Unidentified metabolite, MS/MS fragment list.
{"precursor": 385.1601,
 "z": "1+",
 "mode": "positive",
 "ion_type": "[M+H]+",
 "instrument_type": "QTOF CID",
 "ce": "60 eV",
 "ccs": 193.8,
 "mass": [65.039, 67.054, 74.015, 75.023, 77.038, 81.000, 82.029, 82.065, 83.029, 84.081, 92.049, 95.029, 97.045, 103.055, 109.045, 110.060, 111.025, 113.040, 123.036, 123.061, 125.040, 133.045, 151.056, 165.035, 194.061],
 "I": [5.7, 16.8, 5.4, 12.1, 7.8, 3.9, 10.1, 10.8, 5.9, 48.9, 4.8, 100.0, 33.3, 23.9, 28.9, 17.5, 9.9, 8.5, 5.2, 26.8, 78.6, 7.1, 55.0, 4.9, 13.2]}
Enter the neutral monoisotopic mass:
384.1519
PRECURSOR_FORMULA:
C18H26FN2O4S+
MS2 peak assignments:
151.056 C9H8FO+, 125.040 C7H6FO+, 97.045 C6H6F+, 95.029 C6H4F+, 84.081 C5H10N+
Peak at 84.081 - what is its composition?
C5H10N+
Going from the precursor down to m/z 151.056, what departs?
C9H18N2O3S
Can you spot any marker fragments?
109.045 = fluorobenzyl, 84.081 = tetrahydropyridinium (piperidine type)
Elemental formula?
C18H25FN2O4S
Sum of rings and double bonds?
7
Which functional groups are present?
urea, benzene ring, piperidine, aryl fluoride
Elucidated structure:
S(C)(=O)(=O)CC1(CNC(=O)N2CCC(Oc3ccc(F)cc3)CC2)CC1
Identity:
4-(4-fluorophenoxy)-N-{[1-(methanesulfonylmethyl)cyclopropyl]methyl}piperidine-1-carboxamide
